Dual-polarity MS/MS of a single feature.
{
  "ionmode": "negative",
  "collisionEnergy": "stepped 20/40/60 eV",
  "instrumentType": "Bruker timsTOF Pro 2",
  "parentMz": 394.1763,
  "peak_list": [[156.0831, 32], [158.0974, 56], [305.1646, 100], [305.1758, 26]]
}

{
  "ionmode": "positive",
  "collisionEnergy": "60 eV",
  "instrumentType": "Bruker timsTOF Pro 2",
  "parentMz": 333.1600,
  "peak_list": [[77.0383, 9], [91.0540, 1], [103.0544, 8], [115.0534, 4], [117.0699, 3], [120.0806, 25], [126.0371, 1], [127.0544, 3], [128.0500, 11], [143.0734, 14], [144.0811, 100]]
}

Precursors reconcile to 349.1781 from 394.1763 as [M+HCOO]-, 349.1793 from 333.1600 as [M+H-NH3]+.
formula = C21H23N3O2
fragments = from the [M+H-NH3]+ precursor, 144.0811 C10H10N+, 143.0734 C10H9N+, 128.0500 C9H6N+, 120.0806 C8H10N+, 77.0383 C6H5+
smiles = N(C(=O)CCc1cn(C)c2ccccc12)C(C)(C(N)=O)c1ccccc1
